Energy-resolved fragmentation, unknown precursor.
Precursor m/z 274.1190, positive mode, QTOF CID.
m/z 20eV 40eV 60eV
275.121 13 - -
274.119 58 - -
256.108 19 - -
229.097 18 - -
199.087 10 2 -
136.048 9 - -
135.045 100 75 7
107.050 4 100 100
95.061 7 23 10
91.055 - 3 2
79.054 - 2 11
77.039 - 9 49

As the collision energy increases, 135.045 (C8H7O2+) gives way to 107.050 (C7H7O+) as the dominant ion.
Adduct	[M+H]+
Fragments	256.108 C14H14N3O2+, 135.045 C8H7O2+, 107.050 C7H7O+, 95.061 C5H7N2+, 79.054 C6H7+, 77.039 C6H5+
Formula	C14H15N3O3
Smiles	Cc1cnn(CC(=O)NCc2ccc(C(=O)O)cc2)c1
Name	4-{[2-(4-methyl-1H-pyrazol-1-yl)acetamido]methyl}benzoic acid
